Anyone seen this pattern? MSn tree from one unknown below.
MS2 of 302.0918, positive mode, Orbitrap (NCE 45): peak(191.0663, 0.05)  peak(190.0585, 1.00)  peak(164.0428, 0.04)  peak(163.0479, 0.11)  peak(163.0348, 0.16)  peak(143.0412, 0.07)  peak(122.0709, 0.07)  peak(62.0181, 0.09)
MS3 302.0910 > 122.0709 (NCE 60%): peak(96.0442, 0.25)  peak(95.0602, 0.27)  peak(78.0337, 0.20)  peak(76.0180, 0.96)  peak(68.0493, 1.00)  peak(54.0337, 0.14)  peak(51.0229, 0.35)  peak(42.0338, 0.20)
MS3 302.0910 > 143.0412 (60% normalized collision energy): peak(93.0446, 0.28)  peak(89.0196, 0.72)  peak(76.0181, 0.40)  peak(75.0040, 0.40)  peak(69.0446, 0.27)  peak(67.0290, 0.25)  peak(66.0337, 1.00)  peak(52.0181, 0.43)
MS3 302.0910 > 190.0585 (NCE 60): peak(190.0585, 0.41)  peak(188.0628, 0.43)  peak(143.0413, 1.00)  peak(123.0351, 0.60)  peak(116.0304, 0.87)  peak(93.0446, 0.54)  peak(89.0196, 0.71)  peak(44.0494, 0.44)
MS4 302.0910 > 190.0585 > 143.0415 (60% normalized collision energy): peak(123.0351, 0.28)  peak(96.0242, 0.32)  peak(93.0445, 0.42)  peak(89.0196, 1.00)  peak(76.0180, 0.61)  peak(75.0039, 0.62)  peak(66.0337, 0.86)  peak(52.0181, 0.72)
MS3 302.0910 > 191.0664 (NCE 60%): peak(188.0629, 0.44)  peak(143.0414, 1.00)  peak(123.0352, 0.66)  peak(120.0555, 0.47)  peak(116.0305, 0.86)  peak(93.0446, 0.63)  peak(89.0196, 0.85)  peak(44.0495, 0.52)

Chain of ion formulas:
C13H12F4N3O+ -(C7H4F4O)-> C6H8N3+
C13H12F4N3O+ -(C7H7F2NO)-> C6H5F2N2+
C13H12F4N3O+ -(C6H5FO)-> C7H7F3N3+ -(CH2FN)-> C6H5F2N2+
Adduct	[M+H]+
Formula	C13H11F4N3O
Smiles	Fc1ccc(OCCNc2cc(C(F)(F)F)ncn2)cc1
Name	N-[2-(4-fluorophenoxy)ethyl]-6-(trifluoromethyl)pyrimidin-4-amine
